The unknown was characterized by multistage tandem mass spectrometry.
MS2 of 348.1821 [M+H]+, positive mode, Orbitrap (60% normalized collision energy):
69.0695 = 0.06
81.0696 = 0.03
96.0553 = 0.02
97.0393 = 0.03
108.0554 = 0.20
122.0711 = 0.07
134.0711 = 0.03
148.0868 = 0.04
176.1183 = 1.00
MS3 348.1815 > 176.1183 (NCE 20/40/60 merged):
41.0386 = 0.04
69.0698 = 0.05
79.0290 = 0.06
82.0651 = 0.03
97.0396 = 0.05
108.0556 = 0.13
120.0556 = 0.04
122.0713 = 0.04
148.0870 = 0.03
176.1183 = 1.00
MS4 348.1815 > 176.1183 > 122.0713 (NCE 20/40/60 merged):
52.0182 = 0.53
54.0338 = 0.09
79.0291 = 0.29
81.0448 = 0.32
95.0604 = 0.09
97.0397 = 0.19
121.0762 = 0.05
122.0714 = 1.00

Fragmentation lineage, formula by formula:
C20H22N5O+ -(C10H8N2O)-> C10H14N3+ -(C4H6)-> C6H8N3+
formula: C20H21N5O
smiles: c1ccc(-c2cc(OCC3CCN(c4cnccn4)CC3)ncn2)cc1
